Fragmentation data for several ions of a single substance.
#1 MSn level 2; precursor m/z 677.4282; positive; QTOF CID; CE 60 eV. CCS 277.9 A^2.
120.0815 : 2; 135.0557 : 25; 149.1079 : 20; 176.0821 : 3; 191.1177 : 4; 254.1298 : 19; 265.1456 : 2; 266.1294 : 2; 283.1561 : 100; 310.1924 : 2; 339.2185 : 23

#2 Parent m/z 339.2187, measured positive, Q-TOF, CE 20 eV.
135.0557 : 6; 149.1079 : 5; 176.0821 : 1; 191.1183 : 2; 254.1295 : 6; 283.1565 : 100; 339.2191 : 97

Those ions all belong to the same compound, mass 338.2105 from 677.4282 as [2M+H]+, 338.2114 from 339.2187 as [M+H]+.
Formula: C20H26N4O
Fragments: from the [M+H]+ precursor, 283.1565 C16H19N4O+, 254.1295 C15H16N3O+, 149.1079 C9H13N2+, 135.0557 C7H7N2O+
Smiles: CC(C)(C)n1nc(C(=O)Nc2ccc3c(c2)CNCC3)cc1C1CC1
